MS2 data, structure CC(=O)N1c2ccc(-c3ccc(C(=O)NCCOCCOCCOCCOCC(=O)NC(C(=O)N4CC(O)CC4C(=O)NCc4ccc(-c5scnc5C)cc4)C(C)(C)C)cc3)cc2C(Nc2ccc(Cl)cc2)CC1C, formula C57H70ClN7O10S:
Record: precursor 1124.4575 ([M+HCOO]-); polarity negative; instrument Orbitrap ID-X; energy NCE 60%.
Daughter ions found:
82.0294 19 C4H4NO-
87.0030 38
126.0112 42 C6H5ClN-
174.0380 100
259.0904 46 C14H15N2OS-
289.1342 20
298.1014 28 C16H16N3OS-
316.1121 39
